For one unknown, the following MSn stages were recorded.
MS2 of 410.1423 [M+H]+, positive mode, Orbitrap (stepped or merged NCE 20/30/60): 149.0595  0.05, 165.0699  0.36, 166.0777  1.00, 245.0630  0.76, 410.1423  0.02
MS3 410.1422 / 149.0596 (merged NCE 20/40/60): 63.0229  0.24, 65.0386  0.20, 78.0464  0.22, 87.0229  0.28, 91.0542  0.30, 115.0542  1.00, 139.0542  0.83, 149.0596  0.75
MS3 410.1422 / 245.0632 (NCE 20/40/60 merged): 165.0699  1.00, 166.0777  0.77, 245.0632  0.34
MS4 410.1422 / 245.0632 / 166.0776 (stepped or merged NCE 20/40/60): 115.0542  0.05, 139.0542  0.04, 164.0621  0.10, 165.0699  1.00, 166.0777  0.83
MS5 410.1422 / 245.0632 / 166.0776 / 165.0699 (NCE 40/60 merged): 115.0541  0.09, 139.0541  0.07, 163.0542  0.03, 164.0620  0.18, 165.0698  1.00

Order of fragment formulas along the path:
C23H24NO4S+, minus C14H15NO2S gives C9H9O2+
C23H24NO4S+, minus C9H11NO2 gives C14H13O2S+, minus CH3O2S gives C13H10+, minus H gives C13H9+
Candidate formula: C23H23NO4S. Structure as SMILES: COc1ccc(C)cc1C(=O)NC(c1ccccc1)c1cccc(S(C)(=O)=O)c1.
